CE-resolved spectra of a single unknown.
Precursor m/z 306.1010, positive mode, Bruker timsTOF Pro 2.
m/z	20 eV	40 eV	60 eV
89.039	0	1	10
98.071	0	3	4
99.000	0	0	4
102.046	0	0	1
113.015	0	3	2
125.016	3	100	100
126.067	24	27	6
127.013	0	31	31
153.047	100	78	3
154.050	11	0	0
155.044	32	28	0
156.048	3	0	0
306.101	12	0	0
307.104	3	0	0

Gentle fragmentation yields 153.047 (C9H10Cl+) as the main ion, while stronger fragmentation makes 125.016 (C7H6Cl+) the main ion.
Which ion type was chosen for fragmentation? [M+H]+. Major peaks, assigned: 153.047 C9H10Cl+, 126.067 C5H8N3O+, 125.016 C7H6Cl+. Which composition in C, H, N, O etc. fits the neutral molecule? C15H16ClN3O2. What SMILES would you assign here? Cn1ccnc(NC(=O)C(C)(C)c2cccc(Cl)c2)c1=O.
